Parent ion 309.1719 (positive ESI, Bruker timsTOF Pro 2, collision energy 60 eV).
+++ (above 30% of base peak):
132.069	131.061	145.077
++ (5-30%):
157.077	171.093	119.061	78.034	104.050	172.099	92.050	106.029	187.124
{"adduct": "[M+H]+", "formula": "C18H20N4O", "smiles": "CCC(C)C(NC(=O)c1ccncc1)c1nc2ccccc2[nH]1"}
